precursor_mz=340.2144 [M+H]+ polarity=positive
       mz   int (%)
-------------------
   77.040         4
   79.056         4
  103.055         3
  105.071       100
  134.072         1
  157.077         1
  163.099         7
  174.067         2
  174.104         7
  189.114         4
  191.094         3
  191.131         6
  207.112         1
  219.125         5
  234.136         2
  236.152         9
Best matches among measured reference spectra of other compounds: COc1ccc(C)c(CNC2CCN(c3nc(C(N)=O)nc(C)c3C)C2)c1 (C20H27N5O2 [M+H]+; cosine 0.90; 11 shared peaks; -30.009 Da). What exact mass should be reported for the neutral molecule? 339.2059. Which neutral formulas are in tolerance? C17H30N3O2P (-1.3 ppm), C19H25N5O (+3.6 ppm), C15H31ClFN3O2 (-5.2 ppm), C16H29N5OS (-6.4 ppm), C18H29NO5 (+7.5 ppm); 20 CHNOPSFCl formulas within 10 ppm. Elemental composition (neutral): C19H25N5O. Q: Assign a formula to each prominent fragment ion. 236.152 C11H18N5O+, 191.131 C10H15N4+, 174.104 C10H12N3+, 163.099 C8H11N4+, 105.071 C8H9+. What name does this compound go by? 4,5-dimethyl-6-[(3R)-3-{[(4-methylphenyl)methyl]amino}pyrrolidin-1-yl]pyrimidine-2-carboxamide. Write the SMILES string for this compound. Cc1ccc(CNC2CCN(c3nc(C(N)=O)nc(C)c3C)C2)cc1. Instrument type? Bruker timsTOF Pro 2. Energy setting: 40 eV. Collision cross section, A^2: 183.4.
